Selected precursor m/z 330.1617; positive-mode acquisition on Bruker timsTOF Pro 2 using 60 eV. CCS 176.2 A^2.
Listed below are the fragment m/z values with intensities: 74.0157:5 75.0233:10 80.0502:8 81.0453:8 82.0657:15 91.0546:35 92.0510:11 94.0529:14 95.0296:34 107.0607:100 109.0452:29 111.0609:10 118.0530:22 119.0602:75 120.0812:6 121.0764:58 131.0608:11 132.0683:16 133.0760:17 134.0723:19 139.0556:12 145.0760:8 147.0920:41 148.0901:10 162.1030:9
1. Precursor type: [M+H]+
2. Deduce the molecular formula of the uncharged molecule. C18H20FN3O2
3. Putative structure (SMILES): n1ccc(C2CCN(C(=O)C(C)Oc3ccccc3F)CC2)nc1
